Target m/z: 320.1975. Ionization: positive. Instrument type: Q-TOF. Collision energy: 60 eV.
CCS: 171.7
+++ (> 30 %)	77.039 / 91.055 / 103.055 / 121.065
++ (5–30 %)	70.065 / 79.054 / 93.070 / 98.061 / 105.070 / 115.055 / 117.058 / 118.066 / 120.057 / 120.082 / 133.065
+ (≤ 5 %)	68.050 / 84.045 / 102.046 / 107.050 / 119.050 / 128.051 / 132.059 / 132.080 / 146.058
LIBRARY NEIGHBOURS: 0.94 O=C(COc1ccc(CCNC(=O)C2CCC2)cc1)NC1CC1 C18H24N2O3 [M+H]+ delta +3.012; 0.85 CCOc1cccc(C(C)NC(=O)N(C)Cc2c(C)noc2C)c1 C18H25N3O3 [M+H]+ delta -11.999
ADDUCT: [M+H]+
FORMULA: C17H25N3O3
RDBE: 7
SMILES: CC(C)NC(=O)NCCc1ccc(OCC(=O)NC2CC2)cc1
